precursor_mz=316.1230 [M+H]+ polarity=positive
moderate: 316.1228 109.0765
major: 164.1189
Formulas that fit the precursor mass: C15H17N5OS (+1.1 ppm), C11H20ClF2N3O3 (-1.3 ppm), C13H22N3O2PS (-4.2 ppm), C9H22ClN5O3S (+8.0 ppm); 42 CHNOPSFCl formulas within 10 ppm. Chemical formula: C15H17N5OS. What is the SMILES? CC(c1nc(-c2cccs2)no1)N1CCc2c(ncn2C)C1. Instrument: Bruker timsTOF Pro 2. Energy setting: 20 eV. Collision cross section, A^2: 164.2.
